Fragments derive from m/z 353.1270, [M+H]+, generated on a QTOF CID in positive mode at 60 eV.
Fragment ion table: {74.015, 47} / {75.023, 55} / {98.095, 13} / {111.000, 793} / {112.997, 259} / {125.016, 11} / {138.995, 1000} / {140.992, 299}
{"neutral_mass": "352.1190", "precursor_ion": "C17H22ClN2O4+", "fragments": "138.995 C7H4ClO+; 111.000 C6H4Cl+; 75.023 C6H3+; 74.015 C6H2+", "formula": "C17H21ClN2O4", "groups": "carboxylic acid; amide; benzene ring; aryl chloride", "smiles": "CC(=O)N(CC(=O)O)C1CCCN(C(=O)c2cccc(Cl)c2)CC1"}
